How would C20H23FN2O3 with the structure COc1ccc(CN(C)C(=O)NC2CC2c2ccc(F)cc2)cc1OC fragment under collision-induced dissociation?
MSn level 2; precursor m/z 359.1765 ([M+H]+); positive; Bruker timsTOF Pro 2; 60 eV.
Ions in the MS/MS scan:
79.0550 11
90.0468 14 C7H6+
91.0546 16 C7H7+
106.0419 11
107.0496 83 C7H7O+
108.0572 25 C7H8O+
135.0451 25
151.0760 100
